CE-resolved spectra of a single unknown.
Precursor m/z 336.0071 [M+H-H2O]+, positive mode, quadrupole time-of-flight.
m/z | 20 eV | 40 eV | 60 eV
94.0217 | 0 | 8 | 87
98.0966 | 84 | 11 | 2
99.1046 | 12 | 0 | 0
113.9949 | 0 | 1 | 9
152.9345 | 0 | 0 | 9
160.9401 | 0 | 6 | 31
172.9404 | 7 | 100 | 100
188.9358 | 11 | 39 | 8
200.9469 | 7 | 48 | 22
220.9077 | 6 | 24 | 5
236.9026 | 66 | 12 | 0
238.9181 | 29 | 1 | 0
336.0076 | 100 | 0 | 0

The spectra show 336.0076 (C12H16BrFNO2S+) as the strongest signal at low energy, with 172.9404 (C6H3BrF+) taking its place at high energy.
Product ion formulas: 238.9181 C6H5BrFO2S+, 236.9026 C6H3BrFO2S+, 220.9077 C6H3BrFOS+, 172.9404 C6H3BrF+, 99.1046 C6H13N+, 98.0966 C6H12N+, 94.0217 C6H3F+. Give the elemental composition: C12H17BrFNO3S. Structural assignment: CCN(CC(C)(C)O)S(=O)(=O)c1ccc(F)cc1Br.
